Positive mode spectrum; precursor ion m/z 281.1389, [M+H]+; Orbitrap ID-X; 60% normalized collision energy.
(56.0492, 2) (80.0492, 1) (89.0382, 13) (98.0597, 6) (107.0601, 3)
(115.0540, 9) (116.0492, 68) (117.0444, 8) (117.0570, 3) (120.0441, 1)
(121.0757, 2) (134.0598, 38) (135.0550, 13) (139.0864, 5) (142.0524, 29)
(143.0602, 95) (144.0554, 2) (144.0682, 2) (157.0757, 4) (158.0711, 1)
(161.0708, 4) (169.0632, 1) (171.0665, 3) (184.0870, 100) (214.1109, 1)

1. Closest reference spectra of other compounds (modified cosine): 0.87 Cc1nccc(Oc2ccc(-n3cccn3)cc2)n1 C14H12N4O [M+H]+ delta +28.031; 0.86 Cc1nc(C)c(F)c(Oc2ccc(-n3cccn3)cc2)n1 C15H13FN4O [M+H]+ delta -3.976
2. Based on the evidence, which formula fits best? C16H16N4O
3. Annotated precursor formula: C16H17N4O+
4. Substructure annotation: benzene ring; pyrazole; pyrimidine
5. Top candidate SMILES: C(C)c1cc(Oc2ccc(-n3cccn3)cc2)nc(C)n1
